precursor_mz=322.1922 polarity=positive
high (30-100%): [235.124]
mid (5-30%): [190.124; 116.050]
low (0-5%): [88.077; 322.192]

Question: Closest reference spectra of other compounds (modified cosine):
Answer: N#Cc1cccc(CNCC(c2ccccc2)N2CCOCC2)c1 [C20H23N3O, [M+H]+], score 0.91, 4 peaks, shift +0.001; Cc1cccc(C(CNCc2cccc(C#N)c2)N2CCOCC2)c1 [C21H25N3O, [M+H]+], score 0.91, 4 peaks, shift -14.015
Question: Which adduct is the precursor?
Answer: [M+H]+
Question: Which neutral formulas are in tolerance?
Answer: C20H23N3O (+2.5 ppm), C10H24FN9S (-3.2 ppm), C12H27N5O3S (+4.6 ppm), C15H29FNO3P (-6.2 ppm), C13H28N3O4P (+9.9 ppm); 17 CHNOPSFCl formulas within 10 ppm
Question: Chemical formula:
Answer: C20H23N3O
Question: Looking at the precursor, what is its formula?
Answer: C20H24N3O+
Question: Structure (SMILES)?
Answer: N#Cc1ccc(CNCC(c2ccccc2)N2CCOCC2)cc1
Question: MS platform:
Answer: Bruker timsTOF Pro 2
Question: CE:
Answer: 20 eV
Question: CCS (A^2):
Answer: 179.0
